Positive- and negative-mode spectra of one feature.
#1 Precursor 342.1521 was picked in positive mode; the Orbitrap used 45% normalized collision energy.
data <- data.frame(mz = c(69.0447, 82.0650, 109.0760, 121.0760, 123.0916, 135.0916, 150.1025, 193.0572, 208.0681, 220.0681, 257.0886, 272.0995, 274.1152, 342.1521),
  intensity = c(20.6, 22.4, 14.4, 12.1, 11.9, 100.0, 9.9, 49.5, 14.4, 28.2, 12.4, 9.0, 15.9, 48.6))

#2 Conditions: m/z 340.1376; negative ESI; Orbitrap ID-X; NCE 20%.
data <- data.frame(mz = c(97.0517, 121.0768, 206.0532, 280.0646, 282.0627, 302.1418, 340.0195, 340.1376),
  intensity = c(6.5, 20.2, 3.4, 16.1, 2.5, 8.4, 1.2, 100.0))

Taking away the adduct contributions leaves 341.1448 from 342.1521 as [M+H]+, 341.1449 from 340.1376 as [M-H]-.
Q: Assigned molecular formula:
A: C18H17F2N5
Q: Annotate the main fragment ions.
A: from the [M-H]- precursor, 302.1418 C18H16N5-, 206.0532 C10H6F2N3-, 121.0768 C7H9N2-
Q: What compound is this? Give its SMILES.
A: Fc1cccc(F)c1-c1ccc(N2CCC(c3ncc[nH]3)CC2)nn1
